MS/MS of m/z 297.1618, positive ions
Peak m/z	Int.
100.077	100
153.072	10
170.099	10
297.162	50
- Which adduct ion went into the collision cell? [M+H]+
- Possible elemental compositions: C15H21FN2O3 (+3.0 ppm), C23H20 (-6.7 ppm), C10H19F3N6O (-9.2 ppm); 25 CHNOPSFCl formulas within 10 ppm
- Which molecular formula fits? C15H21FN2O3
- Major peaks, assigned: 170.099 C9H13FNO+, 153.072 C9H10FO+, 100.077 C5H10NO+
- RDBE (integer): 6
- Structure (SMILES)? COc1ccc(CCNC(=O)C2NCCOC2C)cc1F
- MS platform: Bruker timsTOF Pro 2
- CE: 20 eV
- CCS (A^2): 161.2
